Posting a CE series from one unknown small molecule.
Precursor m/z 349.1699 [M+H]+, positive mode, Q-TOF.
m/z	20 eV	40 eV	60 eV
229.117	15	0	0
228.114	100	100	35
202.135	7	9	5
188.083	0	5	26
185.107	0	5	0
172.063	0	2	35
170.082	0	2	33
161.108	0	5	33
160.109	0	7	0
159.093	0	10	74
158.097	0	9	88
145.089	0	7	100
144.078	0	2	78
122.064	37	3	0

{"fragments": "228.114 C13H14N3O+, 122.064 C4H12NOS+", "formula": "C17H24N4O2S", "smiles": "Cc1cc(C)cc(-n2nc(NC(=O)NC(C)CS(C)=O)cc2C)c1"}
